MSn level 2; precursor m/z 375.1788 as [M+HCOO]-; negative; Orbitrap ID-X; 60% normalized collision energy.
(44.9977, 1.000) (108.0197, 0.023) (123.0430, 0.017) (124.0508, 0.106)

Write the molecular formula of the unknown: C16H22N6O2
Deduce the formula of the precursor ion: C17H23N6O4-
functional_groups: amide; pyrrolidine; pyrazole
Candidate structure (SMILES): CC(=O)Nc1cnn(C2CCN(C(=O)c3c(C)nn(C)c3C)C2)c1
